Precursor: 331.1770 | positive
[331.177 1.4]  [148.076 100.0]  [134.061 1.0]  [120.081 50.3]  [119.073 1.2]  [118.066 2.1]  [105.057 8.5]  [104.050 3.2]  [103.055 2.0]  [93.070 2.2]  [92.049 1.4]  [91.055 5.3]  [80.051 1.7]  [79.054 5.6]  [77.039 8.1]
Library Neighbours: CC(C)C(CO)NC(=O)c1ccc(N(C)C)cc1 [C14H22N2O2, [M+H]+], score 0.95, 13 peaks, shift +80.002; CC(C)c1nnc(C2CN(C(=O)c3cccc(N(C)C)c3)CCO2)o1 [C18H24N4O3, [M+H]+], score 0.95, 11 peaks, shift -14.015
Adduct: [M+H]+
Neutral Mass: 330.1692
Candidate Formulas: C10H22N10OS (-0.5 ppm), C9H24ClFN8O2 (+0.7 ppm), C17H22N4O3 (+1.6 ppm), C12H28FN2O5P (-6.9 ppm); 39 CHNOPSFCl formulas within 10 ppm
Formula: C17H22N4O3
Smiles: Cc1noc(C2(NC(=O)c3cccc(N(C)C)c3)CCOCC2)n1
Instrument: Bruker timsTOF Pro 2
Collision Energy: stepped 20/40/60 eV
Ccs: 180.1
